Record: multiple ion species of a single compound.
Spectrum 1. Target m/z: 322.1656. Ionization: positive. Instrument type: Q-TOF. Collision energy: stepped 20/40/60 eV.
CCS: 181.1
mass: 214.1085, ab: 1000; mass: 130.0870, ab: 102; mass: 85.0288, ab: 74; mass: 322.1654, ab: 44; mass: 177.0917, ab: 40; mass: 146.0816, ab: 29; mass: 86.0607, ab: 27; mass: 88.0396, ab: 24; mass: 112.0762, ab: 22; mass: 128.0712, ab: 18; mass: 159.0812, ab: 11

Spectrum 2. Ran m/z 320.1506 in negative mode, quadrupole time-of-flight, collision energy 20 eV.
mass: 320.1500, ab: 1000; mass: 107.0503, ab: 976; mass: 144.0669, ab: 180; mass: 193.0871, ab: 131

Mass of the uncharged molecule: 321.1583 from 322.1656 as [M+H]+; 321.1579 from 320.1506 as [M-H]-.
Question: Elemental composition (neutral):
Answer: C17H23NO5
Question: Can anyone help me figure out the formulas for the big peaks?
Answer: from the [M+H]+ precursor, 214.1085 C10H16NO4+, 177.0917 C11H13O2+, 130.0870 C6H12NO2+, 85.0288 C4H5O2+
Question: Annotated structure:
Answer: Cc1cccc(OCCCC(=O)N2CCOC(CC(=O)O)C2)c1
